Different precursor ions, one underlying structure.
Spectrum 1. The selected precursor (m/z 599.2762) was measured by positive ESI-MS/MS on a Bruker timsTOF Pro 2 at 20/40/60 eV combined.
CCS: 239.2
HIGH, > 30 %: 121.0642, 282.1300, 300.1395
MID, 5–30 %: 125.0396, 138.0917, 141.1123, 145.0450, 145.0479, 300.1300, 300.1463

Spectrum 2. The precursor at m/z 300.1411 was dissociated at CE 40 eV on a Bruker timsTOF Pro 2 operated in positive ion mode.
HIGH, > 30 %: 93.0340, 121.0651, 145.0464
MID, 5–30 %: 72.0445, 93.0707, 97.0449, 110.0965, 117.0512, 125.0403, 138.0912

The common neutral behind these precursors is 299.1345 from 599.2762 as [2M+H]+; 299.1338 from 300.1411 as [M+H]+.
Question: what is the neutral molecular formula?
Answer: C15H19F2NO3
Question: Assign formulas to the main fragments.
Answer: from the [2M+H]+ precursor, 282.1300 C15H18F2NO2+, 138.0917 C8H12NO+, 125.0396 C7H6FO+, 121.0642 C8H9O+
Question: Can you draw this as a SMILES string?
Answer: O=C(O)C1C2CCC(C2)C1NC(=O)C1C2CCC(F)(F)C21
